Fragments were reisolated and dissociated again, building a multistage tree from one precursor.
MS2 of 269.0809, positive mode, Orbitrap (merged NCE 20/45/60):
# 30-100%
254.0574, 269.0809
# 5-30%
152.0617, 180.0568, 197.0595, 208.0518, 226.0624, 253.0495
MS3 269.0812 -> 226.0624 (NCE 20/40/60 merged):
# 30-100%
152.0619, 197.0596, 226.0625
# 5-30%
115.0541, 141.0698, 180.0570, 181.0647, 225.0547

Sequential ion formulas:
C16H13O4+ -(C2H3O)-> C14H10O3+
Question: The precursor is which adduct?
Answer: [M+H]+
Question: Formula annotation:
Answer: C16H12O4
Question: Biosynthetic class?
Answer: Polyketides > Polycyclic aromatic polyketides > Anthraquinones and anthrones
Question: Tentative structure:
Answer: COc1c(C)c(O)cc2c1C(=O)c1ccccc1C2=O
Question: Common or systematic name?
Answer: Rubiadin 1-methyl ether
Question: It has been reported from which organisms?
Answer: Morinda lucida, Morinda citrifolia and 9 more
